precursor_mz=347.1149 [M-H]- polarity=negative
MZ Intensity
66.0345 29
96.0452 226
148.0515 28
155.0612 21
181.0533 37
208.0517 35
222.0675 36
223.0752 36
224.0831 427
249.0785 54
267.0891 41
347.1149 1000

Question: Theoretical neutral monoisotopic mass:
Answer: 348.1222
Question: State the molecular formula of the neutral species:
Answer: C19H16N4O3
Question: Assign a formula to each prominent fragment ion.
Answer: 249.0785 C14H9N4O-, 224.0831 C13H10N3O-, 96.0452 C5H6NO-
Question: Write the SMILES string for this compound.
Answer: Cc1nn(-c2ccccc2)c2[nH]cc(C(=O)NCc3ccco3)c(=O)c12
Question: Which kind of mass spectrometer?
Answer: Orbitrap ID-X
Question: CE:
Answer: stepped or merged NCE 20/60
